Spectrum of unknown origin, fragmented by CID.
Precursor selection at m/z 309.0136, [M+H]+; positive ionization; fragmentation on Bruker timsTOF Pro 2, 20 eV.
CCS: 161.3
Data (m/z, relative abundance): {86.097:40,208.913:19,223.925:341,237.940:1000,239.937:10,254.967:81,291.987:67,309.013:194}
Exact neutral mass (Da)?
308.0056
Write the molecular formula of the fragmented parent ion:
C10H14ClN2O3S2+
Fragment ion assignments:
291.987 C10H11ClNO3S2+; 254.967 C6H8ClN2O3S2+; 237.940 C6H5ClNO3S2+; 223.925 C5H3ClNO3S2+; 86.097 C5H12N+
Interpret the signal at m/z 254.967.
C6H8ClN2O3S2+
Which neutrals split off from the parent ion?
H3N (ammonia) to 291.987
Elemental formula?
C10H13ClN2O3S2
How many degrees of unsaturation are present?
5
What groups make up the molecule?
amide; sulfonamide; thiophene; aryl chloride
Canonical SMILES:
C1(CN(C)C(=O)c2cc(Cl)sc2S(N)(=O)=O)CC1
